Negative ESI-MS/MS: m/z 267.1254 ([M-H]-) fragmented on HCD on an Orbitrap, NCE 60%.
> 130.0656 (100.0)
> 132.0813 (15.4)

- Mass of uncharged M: 268.1324
- Which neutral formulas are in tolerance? C15H16N4O (+1.0 ppm), C15H24S2 (+2.7 ppm), C12H17FN4O2 (-3.3 ppm), C7H20N6O3S (+3.4 ppm); 7 CHNOPSFCl formulas within 5 ppm
- What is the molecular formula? C15H16N4O
- Rings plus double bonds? 10
- What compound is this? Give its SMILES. Cc1ccc2c(c1)CCN2C(=O)Nc1cnc(C)nc1
